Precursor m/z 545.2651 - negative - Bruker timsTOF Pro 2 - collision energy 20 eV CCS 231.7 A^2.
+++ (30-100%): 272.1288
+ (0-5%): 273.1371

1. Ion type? [2M-H]-
2. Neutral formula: C16H19NO3
3. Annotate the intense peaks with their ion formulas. 272.1288 C16H18NO3-
